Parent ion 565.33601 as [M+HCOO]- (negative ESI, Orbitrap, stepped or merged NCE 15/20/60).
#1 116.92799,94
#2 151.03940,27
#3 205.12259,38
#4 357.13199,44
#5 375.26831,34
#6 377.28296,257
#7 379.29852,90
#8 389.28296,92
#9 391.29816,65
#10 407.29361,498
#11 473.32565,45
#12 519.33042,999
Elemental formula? C30H48O7. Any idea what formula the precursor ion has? C31H49O9-. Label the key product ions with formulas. 519.33042 C30H47O7-, 407.29361 C28H39O2-, 377.28296 C27H37O-. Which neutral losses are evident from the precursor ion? CH2O2 (formic acid from the adduct) to 519.33042. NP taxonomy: Terpenoids / Triterpenoids. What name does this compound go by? Bellericagenin B. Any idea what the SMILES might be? CC1(C)CCC2(C(=O)O)CCC3(C)C(=CCC4C5(C)CC(O)C(O)C(CO)(CO)C5CCC43C)C2C1O. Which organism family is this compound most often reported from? Metteniusaceae.
